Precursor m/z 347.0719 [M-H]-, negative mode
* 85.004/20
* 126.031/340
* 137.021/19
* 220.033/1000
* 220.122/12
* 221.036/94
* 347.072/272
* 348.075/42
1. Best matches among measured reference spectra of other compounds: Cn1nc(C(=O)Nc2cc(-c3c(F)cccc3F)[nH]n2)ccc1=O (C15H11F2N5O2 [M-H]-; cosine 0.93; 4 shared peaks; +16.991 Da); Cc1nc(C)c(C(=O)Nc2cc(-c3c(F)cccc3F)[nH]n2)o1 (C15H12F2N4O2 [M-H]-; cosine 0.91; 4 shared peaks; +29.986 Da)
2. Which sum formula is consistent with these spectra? C14H10F2N6O3
3. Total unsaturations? 12
4. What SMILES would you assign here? c1ccc(F)c(F)c1-c1cc(NC(=O)c2n[nH]c(C)c2[N+](=O)[O-])[nH]n1
5. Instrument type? Bruker timsTOF Pro 2
6. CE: stepped 20/40/60 eV
7. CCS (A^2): 176.8
